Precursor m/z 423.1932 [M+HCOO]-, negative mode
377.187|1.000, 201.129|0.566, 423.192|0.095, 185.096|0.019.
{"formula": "C23H26N2O3", "fragments": "377.187 C23H25N2O3-, 201.129 C14H17O-", "smiles": "CC(C)c1ccc2c(c1)C1(CCO2)CC1C(=O)NCc1cccc(C(N)=O)c1", "instrument": "Bruker timsTOF Pro 2", "collision_energy": "stepped 20/40/60 eV", "ccs": "204.6"}
